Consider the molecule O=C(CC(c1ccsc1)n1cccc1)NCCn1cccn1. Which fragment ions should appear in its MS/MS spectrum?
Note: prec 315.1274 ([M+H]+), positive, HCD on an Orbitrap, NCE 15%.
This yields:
mzs = { 112.0868, 137.0055, 138.0661, 162.0371, 180.0477, 247.0901, 248.0851, 315.1273 };
intensities = { 84, 287, 196, 206, 774, 41, 999, 228 };
